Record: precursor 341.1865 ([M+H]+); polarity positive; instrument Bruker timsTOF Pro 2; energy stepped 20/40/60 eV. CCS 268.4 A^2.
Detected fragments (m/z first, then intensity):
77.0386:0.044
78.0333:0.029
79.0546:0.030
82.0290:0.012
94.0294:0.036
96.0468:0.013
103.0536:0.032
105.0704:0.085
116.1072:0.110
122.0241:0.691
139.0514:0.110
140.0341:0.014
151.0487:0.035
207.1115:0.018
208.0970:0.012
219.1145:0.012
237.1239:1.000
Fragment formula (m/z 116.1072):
C6H14NO+
For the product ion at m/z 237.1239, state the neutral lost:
C8H8
What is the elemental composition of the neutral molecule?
C20H24N2O3
Deduced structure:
C1(CCNC(=O)c2ccc(OC(C)c3ccccc3)nc2)CCCO1
